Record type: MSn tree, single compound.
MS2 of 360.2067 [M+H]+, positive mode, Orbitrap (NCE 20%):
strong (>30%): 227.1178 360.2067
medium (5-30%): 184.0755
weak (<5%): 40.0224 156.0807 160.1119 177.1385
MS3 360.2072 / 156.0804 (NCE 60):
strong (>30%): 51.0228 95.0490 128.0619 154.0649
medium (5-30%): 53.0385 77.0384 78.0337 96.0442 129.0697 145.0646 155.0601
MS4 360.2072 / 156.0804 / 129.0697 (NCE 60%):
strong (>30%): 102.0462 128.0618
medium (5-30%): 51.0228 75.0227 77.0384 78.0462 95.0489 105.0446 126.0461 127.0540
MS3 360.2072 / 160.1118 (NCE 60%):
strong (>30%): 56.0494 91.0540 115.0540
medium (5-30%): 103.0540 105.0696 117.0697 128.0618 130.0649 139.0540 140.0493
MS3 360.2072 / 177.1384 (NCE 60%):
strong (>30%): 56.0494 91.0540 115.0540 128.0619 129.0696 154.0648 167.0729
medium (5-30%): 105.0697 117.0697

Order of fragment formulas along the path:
C23H26N3O+, minus C12H16N2O gives C11H10N+, minus CHN gives C10H9+
C23H26N3O+, minus C12H12N2O gives C11H14N+
C23H26N3O+, minus C12H9NO gives C11H17N2+
Question: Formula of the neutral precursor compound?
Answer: C23H25N3O
Question: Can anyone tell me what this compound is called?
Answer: 2-(1-PHENYL-1H-PYRROL-2-YL)-N-[2-(1,2,3,4-TETRAHYDROISOQUINOLIN-2-YL)ETHYL]ACETAMIDE
Question: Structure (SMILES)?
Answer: O=C(Cc1cccn1-c1ccccc1)NCCN1CCc2ccccc2C1
